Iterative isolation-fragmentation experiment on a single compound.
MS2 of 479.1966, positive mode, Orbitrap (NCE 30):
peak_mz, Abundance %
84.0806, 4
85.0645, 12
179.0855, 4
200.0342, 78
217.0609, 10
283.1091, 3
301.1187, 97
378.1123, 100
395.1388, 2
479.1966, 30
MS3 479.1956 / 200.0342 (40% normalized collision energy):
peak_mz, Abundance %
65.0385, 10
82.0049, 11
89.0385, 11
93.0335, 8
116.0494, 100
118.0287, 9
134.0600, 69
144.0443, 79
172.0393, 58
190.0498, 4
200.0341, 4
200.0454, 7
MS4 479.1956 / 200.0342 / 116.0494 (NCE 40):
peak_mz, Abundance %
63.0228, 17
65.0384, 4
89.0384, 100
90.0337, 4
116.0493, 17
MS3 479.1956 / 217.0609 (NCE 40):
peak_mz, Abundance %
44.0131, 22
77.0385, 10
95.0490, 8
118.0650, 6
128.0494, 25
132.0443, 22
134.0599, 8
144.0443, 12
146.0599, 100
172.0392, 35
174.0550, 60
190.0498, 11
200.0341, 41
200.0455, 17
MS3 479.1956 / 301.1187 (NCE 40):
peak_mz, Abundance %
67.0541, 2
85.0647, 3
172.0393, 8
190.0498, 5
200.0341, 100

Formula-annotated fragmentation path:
C30H27N2O4+, minus C19H21NO gives C11H6NO3+, minus C3O3 gives C8H6N+
C30H27N2O4+, minus C19H18O gives C11H9N2O3+
C30H27N2O4+, minus C14H10 gives C16H17N2O4+
Which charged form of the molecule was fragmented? [M+H]+
Elemental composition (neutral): C30H26N2O4
Elucidated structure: O=C(NCC1CCCO1)c1cccc(N2C(=O)C3C4c5ccccc5C(c5ccccc54)C3C2=O)c1
